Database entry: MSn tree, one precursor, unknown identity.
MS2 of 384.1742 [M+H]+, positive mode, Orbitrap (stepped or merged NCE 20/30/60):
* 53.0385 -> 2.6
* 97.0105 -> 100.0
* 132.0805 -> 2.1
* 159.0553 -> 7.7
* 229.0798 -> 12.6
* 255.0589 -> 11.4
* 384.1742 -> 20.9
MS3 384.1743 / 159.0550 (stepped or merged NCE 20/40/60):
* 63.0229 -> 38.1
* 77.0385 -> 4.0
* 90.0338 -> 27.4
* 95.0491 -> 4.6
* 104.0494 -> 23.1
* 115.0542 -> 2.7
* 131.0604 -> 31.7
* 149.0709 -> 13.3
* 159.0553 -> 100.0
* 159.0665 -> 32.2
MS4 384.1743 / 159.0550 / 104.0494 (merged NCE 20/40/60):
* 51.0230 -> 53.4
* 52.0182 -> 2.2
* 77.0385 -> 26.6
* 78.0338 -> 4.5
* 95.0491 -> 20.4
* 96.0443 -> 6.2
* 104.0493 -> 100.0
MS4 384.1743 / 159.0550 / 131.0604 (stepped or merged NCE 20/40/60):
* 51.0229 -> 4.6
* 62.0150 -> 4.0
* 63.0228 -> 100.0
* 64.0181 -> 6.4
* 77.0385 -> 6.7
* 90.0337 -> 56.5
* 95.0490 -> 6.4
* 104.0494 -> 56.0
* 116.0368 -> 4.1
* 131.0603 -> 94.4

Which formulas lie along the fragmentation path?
C21H26N3O2S+, minus C12H19NOS gives C9H7N2O+, minus C2HNO gives C7H6N+
C21H26N3O2S+, minus C12H19NOS gives C9H7N2O+, minus CO gives C8H7N2+
Question: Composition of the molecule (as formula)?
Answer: C21H25N3O2S
Question: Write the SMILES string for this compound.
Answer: Cc1nc2cc(C(=O)NC(C)C3CCCCO3)ccc2n1Cc1ccsc1
